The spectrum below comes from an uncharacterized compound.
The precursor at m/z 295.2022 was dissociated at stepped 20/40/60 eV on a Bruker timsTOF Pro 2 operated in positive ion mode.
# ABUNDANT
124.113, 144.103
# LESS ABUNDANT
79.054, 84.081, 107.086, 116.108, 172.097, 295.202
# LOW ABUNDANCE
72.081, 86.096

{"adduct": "[M+H]+", "diagnostic_ions": "72.081 = valine immonium", "formula": "C16H26N2O3", "groups": "amide, methoxy", "smiles": "COCC(=O)NC(C(=O)N1CC2C3CCC(C3)C21)C(C)C", "name": "N-[(2S)-1-{3-azatricyclo[4.2.1.0,2,5]nonan-3-yl}-3-methyl-1-oxobutan-2-yl]-2-methoxyacetamide"}
